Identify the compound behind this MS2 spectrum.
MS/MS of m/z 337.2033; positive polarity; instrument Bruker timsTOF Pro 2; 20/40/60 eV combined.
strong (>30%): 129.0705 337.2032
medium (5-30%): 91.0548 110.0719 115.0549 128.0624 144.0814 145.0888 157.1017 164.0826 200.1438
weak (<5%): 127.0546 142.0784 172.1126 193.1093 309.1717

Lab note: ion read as [M+H]+, so M = 337.2033 - 1.0073 = 336.1960 Da.
24 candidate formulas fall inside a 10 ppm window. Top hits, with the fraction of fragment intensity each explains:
C17H25FN4O2 -0.4 ppm, 98%
C18H29N2O2P -1.9 ppm, 83%
C20H24N4O +3.0 ppm, 100%
C17H28N4OS -7.0 ppm, 98%
C13H21FN10 +7.6 ppm, 91%
Tied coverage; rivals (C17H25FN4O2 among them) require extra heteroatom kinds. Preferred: C20H24N4O, +3.0 ppm, RDBE 11.
Main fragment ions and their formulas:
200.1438 C14H18N+, loss of C6H7N3O
164.0826 C8H10N3O+, loss of C12H15N
157.1017 C12H13+, loss of C8H12N4O
145.0888 C10H11N+, loss of C10H14N3O
144.0814 C10H10N+, loss of C10H15N3O
129.0705 C10H9+, loss of C10H16N4O
128.0624 C10H8+, loss of C10H17N4O
115.0549 C9H7+, loss of C11H18N4O
110.0719 C5H8N3+, loss of C15H17NO
Substructures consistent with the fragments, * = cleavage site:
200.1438 *CC(*)N1Cc2ccccc2C2(CCC2)C1
164.0826 *C1CCN(c2cnn(C)c2)C1=O
157.1017 *Cc1ccccc1C1(C*)CCC1
129.0705 *c1ccccc1C1(*)CCC1
What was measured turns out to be Cn1cc(N2CCC(N3Cc4ccccc4C4(CCC4)C3)C2=O)cn1, i.e. C20H24N4O.
